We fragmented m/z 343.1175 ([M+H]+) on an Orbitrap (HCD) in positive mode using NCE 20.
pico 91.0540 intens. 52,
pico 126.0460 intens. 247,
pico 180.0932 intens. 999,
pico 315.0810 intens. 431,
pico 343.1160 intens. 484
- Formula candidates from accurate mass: C17H20F2O3S (+0.3 ppm), C15H14F4N4O (-0.4 ppm), C14H25Cl2FN2S (+0.8 ppm); 42 CHNOPSFCl formulas within 5 ppm
- Neutral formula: C15H14F4N4O
- Please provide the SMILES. c1cc(OCC2CCN(c3ncc(F)cn3)C2)nc(C(F)(F)F)c1
